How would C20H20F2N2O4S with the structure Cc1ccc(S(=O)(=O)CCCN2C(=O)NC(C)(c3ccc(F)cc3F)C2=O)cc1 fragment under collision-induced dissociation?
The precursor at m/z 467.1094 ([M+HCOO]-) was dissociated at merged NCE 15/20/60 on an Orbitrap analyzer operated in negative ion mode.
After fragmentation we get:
{"mz": [41.9981, 63.9619, 91.0548, 93.0141, 107.0498, 113.0203, 141.0151, 155.0167, 162.0355, 205.0418, 333.0724, 421.1038], "rel": [0.086, 0.228, 0.099, 0.037, 0.029, 0.184, 0.031, 0.655, 0.787, 0.127, 0.063, 1.000], "assignment": ["CNO-", "O2S-", "C7H7-", "C6H2F-", "", "", "", "C7H7O2S-", "", "C10H6FN2O2-", "C13H15F2N2O4S-", "C20H19F2N2O4S-"]}
